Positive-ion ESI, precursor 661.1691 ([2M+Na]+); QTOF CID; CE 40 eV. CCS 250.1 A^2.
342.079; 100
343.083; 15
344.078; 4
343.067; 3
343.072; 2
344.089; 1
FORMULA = C13H18FNO5S
